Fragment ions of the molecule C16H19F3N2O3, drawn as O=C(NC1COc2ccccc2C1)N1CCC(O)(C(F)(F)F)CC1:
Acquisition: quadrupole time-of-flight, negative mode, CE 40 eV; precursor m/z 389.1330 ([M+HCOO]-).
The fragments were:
n	m/z	Relative
1	273.122	17
2	203.082	100
3	191.082	71
4	174.056	8
5	148.076	26
6	107.050	4
7	98.061	6
8	68.995	2
CCS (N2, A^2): 193.5
